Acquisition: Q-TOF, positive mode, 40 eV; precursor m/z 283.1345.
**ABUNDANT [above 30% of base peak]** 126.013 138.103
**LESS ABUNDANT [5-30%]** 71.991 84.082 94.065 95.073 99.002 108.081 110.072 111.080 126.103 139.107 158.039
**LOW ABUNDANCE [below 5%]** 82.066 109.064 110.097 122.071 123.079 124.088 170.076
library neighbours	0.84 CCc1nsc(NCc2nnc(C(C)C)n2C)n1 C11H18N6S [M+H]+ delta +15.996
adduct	[M+H]+
formula	C11H18N6OS
fragments	138.103 C7H12N3+, 126.103 C6H12N3+, 126.013 C4H4N3S+
smiles	COCc1nsc(NCc2nnc(C(C)C)n2C)n1
name	3-(methoxymethyl)-N-{[4-methyl-5-(propan-2-yl)-4H-1,2,4-triazol-3-yl]methyl}-1,2,4-thiadiazol-5-amine
